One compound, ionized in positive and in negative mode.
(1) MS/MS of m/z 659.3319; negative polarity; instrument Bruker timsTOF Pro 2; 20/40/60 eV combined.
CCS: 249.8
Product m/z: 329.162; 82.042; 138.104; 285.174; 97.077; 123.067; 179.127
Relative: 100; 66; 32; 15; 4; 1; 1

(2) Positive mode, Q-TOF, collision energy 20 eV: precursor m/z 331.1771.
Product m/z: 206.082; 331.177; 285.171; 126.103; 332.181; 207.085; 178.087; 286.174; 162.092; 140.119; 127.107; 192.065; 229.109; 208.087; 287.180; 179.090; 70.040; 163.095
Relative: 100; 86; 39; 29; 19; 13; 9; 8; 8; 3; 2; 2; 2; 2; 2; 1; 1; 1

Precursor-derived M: 330.1696 from 659.3319 as [2M-H]-, 330.1698 from 331.1771 as [M+H]+.
Formula	C17H22N4O3
Fragments	from the [M+H]+ precursor, 285.171 C16H21N4O+, 206.082 C11H12NO3+, 178.087 C10H12NO2+, 162.092 C10H12NO+, 126.103 C6H12N3+
Name	4-{[1-(2-methylpropyl)-1H-1,2,4-triazol-5-yl]methyl}-2,3,4,5-tetrahydro-1,4-benzoxazepine-5-carboxylic acid
Smiles	CC(C)Cn1ncnc1CN1CCOc2ccccc2C1C(=O)O
